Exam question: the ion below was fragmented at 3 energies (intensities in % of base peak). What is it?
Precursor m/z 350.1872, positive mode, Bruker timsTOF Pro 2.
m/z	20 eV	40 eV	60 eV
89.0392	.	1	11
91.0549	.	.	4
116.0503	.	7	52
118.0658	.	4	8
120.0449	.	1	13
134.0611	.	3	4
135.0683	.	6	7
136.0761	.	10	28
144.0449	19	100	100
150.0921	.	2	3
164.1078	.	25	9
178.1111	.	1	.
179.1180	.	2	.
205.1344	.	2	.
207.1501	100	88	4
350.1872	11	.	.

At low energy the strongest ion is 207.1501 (C12H19N2O+), but at high energy 144.0449 (C9H6NO+) outgrows it.
1. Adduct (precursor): [M+H]+
2. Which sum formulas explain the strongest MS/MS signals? 207.1501 C12H19N2O+; 164.1078 C10H14NO+; 144.0449 C9H6NO+; 136.0761 C8H10NO+; 120.0449 C7H6NO+; 116.0503 C8H6N+; 89.0392 C7H5+
3. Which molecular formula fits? C21H23N3O2
4. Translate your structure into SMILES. CCOc1ccccc1N1CCN(C(=O)c2c[nH]c3ccccc23)CC1
